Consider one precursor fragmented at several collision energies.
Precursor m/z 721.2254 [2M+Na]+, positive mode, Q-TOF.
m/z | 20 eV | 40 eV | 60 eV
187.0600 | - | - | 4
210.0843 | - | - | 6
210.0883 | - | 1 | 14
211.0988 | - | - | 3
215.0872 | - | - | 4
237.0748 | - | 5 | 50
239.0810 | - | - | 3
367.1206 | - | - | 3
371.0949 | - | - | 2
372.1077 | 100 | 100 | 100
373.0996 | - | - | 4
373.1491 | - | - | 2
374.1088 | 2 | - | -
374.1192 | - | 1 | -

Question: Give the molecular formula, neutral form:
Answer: C18H15N5O3
Question: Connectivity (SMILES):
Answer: CCn1cnnc1-c1cccc(NC(=O)c2cc(-c3ccco3)on2)c1
Question: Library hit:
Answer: N-[3-(4-ethyl-4H-1,2,4-triazol-3-yl)phenyl]-5-(furan-2-yl)-1,2-oxazole-3-carboxamide
